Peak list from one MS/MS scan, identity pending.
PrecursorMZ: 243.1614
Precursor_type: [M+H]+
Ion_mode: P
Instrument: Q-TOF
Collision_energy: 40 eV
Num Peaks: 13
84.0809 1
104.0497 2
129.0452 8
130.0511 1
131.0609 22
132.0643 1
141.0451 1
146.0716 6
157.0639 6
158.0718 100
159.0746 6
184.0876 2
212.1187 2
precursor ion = C14H19N4+
formula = C14H18N4
groups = secondary amine, benzene ring, piperidine, pyrimidine
smiles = CNC1CCN(c2ncnc3ccccc23)CC1
